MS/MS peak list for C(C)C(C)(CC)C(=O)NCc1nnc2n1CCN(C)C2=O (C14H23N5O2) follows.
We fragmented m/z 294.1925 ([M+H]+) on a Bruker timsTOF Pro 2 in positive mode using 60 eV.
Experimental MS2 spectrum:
pk 69.0091 2; pk 84.0453 3 C4H6NO+; pk 85.1015 4 C6H13+; pk 96.0197 38 C3H2N3O+; pk 96.0565 12 C4H6N3+; pk 98.0717 4; pk 100.0875 2; pk 110.0595 4 C6H8NO+; pk 111.0563 14; pk 125.0834 3 C5H9N4+; pk 126.0662 3; pk 128.0825 8; pk 153.0781 100 C6H9N4O+; pk 165.0774 8 C7H9N4O+; pk 166.0853 3; pk 180.0885 10 C7H10N5O+; pk 250.1307 28 C11H16N5O2+; pk 264.1449 3 C12H18N5O2+
